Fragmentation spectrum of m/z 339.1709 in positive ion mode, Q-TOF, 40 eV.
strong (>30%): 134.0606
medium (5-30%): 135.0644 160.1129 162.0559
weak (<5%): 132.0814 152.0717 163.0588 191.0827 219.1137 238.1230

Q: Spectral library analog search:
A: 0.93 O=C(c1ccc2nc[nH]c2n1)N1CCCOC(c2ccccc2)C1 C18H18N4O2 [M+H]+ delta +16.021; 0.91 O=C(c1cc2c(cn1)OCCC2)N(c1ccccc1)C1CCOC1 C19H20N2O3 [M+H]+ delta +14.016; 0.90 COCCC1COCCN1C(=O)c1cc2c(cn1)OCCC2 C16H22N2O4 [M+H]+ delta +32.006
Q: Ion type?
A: [M+H]+
Q: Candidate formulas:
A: C17H23FN2O4 (-1.7 ppm), C20H22N2O3 (+1.7 ppm), C17H29ClF2S (-3.1 ppm), C15H22F4N2O2 (+5.6 ppm), C12H27ClN6OS (-5.7 ppm); 44 CHNOPSFCl formulas within 10 ppm
Q: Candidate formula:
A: C20H22N2O3
Q: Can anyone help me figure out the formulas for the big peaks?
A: 162.0559 C9H8NO2+; 160.1129 C11H14N+; 134.0606 C8H8NO+
Q: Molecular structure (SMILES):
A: O=C(c1cc2c(cn1)OCCC2)N1CCCOC(c2ccccc2)C1
Q: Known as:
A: 2-phenyl-4-{2H,3H,4H-pyrano[2,3-c]pyridine-6-carbonyl}-1,4-oxazepane
